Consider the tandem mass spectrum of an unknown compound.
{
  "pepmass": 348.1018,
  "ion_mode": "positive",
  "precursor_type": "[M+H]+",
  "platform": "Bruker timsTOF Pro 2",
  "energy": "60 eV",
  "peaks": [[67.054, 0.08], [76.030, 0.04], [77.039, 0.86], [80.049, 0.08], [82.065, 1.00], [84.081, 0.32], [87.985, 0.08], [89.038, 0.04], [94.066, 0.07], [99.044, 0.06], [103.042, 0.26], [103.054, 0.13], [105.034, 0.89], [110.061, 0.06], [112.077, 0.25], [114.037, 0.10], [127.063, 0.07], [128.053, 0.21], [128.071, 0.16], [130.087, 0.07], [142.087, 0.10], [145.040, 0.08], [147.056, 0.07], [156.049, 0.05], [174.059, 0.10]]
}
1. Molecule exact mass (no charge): 347.0940
2. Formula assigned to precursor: C16H18N3O4S+
3. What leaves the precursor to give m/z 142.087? C9H6N2O2S
4. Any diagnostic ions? 84.081 = tetrahydropyridinium (piperidine type); 77.039 = phenyl
5. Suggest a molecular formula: C16H17N3O4S
6. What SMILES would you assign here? O=C(O)C1CCN(C(=O)CSc2nnc(-c3ccccc3)o2)CC1
